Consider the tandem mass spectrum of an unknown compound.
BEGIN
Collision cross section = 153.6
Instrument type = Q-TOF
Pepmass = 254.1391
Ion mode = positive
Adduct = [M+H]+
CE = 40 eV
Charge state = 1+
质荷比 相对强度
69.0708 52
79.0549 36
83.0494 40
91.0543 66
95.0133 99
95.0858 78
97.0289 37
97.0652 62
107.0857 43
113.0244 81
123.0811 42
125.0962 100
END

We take [M+H]+, so the intact neutral weighs 254.1391 - 1.0073 = 253.1318 Da.
Mass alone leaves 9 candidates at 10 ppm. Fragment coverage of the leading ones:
C13H19NO4 +1.6 ppm, 100%
C11H21F2NOS +2.5 ppm, 56%
C14H15N5 -3.6 ppm, 70%
C7H20N5O3P +5.7 ppm, 57%
C11H16FN5O -8.2 ppm, 89%
C13H19NO4 is favoured by the fragmentation data (+1.6 ppm; RDBE 5).
Taking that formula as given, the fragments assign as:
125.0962 C8H13O+, loss of C5H7NO3
113.0244 C5H5O3+, loss of C8H15NO
97.0652 C6H9O+, loss of C7H11NO3
95.0858 C7H11+, loss of C6H9NO4
95.0133 C5H3O2+, loss of C8H17NO2
91.0543 C7H7+, loss of C6H13NO4
69.0708 C5H9+, loss of C8H11NO4
Each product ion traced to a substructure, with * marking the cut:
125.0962 *C1C2CCOC2C1(C)C
113.0244 *C(=O)C1(C(=O)O)CC1
95.0133 *C(=O)C1(C(*)=O)CC1
The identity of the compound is CC1(C)C(NC(=O)C2(C(=O)O)CC2)C2CCOC21, formula C13H19NO4.
